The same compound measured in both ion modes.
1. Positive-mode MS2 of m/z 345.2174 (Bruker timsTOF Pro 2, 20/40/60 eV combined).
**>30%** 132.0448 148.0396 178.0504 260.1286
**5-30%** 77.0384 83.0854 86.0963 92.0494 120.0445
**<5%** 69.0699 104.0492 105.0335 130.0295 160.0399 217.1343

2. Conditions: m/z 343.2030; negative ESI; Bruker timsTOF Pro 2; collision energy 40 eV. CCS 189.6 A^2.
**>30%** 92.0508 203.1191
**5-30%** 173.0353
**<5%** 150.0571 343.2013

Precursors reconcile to 344.2101 from 345.2174 as [M+H]+, 344.2103 from 343.2030 as [M-H]-.
1. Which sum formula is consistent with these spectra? C20H28N2O3
2. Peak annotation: from the [M-H]- precursor, 203.1191 C12H15N2O-; 173.0353 C9H5N2O2-; 92.0508 C6H6N-
3. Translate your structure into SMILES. O=C(COC1CCCCC1)Nc1ccccc1C(=O)NC1CCCC1
